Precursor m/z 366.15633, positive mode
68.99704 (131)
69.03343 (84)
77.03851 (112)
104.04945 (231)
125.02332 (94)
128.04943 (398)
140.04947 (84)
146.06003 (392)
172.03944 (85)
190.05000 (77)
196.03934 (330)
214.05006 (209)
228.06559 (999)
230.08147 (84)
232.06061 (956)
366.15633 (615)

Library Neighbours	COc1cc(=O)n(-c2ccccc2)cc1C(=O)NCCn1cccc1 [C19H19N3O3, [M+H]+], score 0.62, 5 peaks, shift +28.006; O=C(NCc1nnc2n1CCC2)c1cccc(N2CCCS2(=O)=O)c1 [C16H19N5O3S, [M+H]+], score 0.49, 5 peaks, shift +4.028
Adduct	[M+H]+
Neutral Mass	365.1488
Formula	C19H19N5O3
Diagnostic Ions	77.03851 = phenyl
Groups	amide, methoxy, benzene ring, pyridine, pyrrolidine
Smiles	COc1cc(=O)n(-c2ccccc2)cc1C(=O)N1CCC(n2nccn2)C1
Instrument	Orbitrap ID-X, MSn scans merged into one pseudo-MS2
Collision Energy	stepped or merged NCE 20/40/45/60
